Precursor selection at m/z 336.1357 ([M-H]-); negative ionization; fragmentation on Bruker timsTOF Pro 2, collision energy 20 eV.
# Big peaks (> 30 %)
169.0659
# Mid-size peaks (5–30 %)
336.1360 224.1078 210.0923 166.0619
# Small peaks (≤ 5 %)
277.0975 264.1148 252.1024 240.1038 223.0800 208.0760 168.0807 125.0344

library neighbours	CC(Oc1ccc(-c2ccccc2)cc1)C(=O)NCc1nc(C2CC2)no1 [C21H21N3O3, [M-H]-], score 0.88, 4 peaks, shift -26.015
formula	C19H19N3O3
fragments	224.1078 C15H14NO-, 169.0659 C12H9O-, 166.0619 C7H8N3O2-
groups	amide, benzene ring
smiles	Cc1noc(CNC(=O)C(C)Oc2ccc(-c3ccccc3)cc2)n1
